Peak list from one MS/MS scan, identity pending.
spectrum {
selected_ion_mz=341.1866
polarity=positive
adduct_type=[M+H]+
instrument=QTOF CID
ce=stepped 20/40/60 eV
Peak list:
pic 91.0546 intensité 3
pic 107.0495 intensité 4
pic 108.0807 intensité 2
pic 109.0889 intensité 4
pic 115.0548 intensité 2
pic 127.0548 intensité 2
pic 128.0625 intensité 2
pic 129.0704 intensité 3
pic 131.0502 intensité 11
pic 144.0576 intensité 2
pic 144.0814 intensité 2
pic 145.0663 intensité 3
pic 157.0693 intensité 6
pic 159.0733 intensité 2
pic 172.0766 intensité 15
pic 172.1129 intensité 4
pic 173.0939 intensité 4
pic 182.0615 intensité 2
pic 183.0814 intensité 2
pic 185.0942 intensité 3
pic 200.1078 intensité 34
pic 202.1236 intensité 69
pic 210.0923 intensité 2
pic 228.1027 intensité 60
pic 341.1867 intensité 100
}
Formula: C20H24N2O3
Smiles: O=C(NC1CC2CCC1O2)N1CCCC2(C=Cc3ccccc3O2)C1
